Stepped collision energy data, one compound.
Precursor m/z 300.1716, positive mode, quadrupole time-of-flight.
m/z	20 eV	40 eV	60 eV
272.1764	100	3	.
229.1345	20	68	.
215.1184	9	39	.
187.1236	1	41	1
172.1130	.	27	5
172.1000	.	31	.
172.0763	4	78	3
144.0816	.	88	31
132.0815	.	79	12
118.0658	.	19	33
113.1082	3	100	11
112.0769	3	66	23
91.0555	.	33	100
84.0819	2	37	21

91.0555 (C7H7+) becomes the base peak at high energy, while 272.1764 (C16H22N3O+) holds that role at low energy.
How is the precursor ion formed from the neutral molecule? [M+H]+
Which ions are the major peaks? 272.1764 C16H22N3O+; 229.1345 C14H17N2O+; 215.1184 C13H15N2O+; 187.1236 C12H15N2+; 172.1000 C11H12N2+; 172.0763 C11H10NO+; 144.0816 C10H10N+; 132.0815 C9H10N+
Best-fit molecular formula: C17H21N3O2
Give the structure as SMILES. Cc1ccc(-c2cc(CN3CCNC(=O)C3(C)C)on2)cc1
